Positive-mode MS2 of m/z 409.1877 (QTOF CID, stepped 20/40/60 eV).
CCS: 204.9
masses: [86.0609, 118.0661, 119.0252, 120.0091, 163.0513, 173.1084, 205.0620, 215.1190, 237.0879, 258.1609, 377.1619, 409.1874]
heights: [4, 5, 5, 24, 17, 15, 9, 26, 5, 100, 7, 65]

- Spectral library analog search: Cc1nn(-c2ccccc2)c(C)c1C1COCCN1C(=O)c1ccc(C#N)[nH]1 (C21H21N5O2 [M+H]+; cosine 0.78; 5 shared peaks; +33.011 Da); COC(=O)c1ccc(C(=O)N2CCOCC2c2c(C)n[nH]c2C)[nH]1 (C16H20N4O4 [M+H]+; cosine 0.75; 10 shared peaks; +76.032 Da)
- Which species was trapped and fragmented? [M+H]+
- MolecularFormula: C22H24N4O4
- How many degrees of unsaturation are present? 13
- Key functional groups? ester, amide, methoxy, benzene ring, morpholine, pyrazole
- What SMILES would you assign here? COC(=O)c1ccc(C(=O)N2CCOCC2c2c(C)nn(-c3ccccc3)c2C)[nH]1
